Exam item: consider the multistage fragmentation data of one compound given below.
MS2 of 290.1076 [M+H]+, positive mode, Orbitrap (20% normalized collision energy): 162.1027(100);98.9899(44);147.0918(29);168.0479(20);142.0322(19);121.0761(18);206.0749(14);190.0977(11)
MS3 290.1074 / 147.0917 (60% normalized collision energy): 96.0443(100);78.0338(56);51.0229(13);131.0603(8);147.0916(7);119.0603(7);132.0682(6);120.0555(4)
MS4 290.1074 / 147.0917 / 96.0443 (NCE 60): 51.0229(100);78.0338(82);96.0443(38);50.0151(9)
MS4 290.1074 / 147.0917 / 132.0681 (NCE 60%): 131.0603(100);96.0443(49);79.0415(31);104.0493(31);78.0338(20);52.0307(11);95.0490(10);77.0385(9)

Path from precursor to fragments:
C13H16N5OS+, minus C4H5N3OS gives C9H11N2+, minus CH3 gives C8H8N2+
Empirical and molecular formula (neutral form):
C13H15N5OS
Structure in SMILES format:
Cc1nnsc1C(=O)N1CCN(c2ccccn2)CC1
